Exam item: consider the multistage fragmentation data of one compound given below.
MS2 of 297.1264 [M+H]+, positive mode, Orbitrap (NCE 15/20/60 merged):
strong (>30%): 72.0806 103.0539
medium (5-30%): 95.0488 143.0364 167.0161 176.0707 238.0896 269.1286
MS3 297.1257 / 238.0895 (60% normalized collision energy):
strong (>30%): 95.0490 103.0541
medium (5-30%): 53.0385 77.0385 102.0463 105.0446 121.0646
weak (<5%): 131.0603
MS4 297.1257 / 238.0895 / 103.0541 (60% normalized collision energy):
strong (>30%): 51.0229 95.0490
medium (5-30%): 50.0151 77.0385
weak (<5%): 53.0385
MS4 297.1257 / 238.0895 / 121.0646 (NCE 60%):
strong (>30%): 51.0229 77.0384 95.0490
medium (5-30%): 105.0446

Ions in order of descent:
C14H21N2O3S+, minus C2H5NO gives C12H16NO2S+, minus C4H9NO2S gives C8H7+
Formula	C14H20N2O3S
Smiles	C=Cc1ccc(S(=O)(=O)N(CCC)CC(=O)NC)cc1
